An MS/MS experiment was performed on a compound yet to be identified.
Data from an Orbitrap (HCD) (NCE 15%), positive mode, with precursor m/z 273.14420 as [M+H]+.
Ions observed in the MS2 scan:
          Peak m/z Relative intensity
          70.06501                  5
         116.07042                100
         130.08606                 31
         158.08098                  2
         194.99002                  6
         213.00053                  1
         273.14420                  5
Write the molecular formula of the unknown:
C12H20N2O5
2D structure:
COC(=O)NC(C(=O)N1CCCC1C(=O)O)C(C)C
